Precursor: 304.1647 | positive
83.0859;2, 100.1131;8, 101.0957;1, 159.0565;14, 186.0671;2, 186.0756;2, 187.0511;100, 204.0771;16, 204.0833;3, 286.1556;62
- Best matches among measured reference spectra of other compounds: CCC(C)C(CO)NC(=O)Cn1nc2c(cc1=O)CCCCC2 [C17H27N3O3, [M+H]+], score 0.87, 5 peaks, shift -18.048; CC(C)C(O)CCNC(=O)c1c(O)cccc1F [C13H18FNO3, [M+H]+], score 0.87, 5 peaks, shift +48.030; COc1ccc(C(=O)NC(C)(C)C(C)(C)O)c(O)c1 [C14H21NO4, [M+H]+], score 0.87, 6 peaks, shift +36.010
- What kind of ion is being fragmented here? [M+H]+
- Formula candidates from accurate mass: C16H21N3O3 (-2.9 ppm), C16H24ClF2N (+2.9 ppm), C9H21N9OS (-5.1 ppm), C14H20F3N3O (+5.2 ppm), C11H24F3N3OS (-5.9 ppm); 20 CHNOPSFCl formulas within 10 ppm
- Which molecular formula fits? C16H21N3O3
- Inferred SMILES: CC(C)(O)C(C)(C)NC(=O)Cn1ncc2ccccc2c1=O
- Instrument: Bruker timsTOF Pro 2
- CE: 20 eV
- CCS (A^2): 255.8
